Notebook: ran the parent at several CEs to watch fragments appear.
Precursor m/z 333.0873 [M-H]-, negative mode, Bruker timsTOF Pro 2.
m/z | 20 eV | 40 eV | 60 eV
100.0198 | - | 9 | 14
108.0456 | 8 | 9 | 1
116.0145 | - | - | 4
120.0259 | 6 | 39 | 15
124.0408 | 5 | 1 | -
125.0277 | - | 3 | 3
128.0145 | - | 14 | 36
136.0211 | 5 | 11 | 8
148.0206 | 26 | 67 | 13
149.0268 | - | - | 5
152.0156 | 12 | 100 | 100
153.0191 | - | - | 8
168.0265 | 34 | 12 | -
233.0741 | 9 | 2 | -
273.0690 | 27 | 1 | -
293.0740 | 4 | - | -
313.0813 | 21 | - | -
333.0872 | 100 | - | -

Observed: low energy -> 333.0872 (C14H13F4N2O3-) base peak; high energy -> 152.0156 (C7H3FNO2-) base peak.
Molecular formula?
C14H14F4N2O3
Structure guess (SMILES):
O=C1CCCC(C(=O)Nc2ccc(F)cc2OCC(F)(F)F)N1
